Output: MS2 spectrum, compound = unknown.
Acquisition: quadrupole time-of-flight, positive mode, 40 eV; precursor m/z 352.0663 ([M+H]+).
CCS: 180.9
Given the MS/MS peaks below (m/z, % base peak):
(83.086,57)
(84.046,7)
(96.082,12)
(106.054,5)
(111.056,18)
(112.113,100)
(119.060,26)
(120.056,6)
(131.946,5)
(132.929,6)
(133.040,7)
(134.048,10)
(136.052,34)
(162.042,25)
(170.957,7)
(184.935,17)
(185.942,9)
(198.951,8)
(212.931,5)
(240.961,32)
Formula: C15H18BrN3O2
Smiles: Brc1ccc(-c2noc(C3CN(C4CCCCC4)C3)n2)o1
